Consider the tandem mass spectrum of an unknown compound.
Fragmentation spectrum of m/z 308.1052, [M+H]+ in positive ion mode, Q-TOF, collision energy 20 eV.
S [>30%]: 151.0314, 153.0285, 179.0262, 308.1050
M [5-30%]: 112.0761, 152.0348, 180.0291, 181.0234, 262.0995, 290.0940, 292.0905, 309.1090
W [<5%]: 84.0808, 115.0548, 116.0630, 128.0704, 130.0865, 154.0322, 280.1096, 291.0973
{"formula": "C16H18ClNO3", "groups": "carboxylic acid; amide; benzene ring; piperidine; aryl chloride", "smiles": "O=C(O)C1CCCN(C(=O)C2(c3ccc(Cl)cc3)CC2)C1"}
